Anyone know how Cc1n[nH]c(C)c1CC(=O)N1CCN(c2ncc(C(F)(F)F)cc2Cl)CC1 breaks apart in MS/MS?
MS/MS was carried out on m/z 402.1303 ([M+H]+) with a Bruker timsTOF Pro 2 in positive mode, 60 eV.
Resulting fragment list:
Small [below 5%]: 137.071 [C7H9N2O+],187.048 [C8H6F3N2+],196.014,197.010 [C6H5ClF3N2+]
Medium [5-30%]: 68.050 [C4H6N+],223.025 [C8H7ClF3N2+]
Large [above 30% of base peak]: 109.076 [C6H9N2+]
Ion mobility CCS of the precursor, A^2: 200.5
